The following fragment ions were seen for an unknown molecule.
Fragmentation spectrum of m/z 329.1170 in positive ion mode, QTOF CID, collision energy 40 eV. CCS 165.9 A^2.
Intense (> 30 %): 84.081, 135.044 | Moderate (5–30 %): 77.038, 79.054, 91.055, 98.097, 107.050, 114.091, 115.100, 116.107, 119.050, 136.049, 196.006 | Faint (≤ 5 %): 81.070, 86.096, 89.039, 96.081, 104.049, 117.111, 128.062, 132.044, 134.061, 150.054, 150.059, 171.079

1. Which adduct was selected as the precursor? [M+H]+
2. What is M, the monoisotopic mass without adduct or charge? 328.1093
3. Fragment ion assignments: 135.044 C8H7O2+; 116.107 C6H14NO+; 84.081 C5H10N+
4. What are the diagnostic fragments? 91.055 = benzyl/tropylium; 77.038 = phenyl
5. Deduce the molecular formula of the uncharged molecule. C14H20N2O5S
6. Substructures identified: carboxylic acid; sulfonamide; benzene ring; morpholine
7. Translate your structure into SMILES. CC1(C)CN(S(=O)(=O)NCc2cccc(C(=O)O)c2)CCO1
8. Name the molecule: 3-({[(2,2-dimethylmorpholin-4-yl)sulfonyl]amino}methyl)benzoic acid
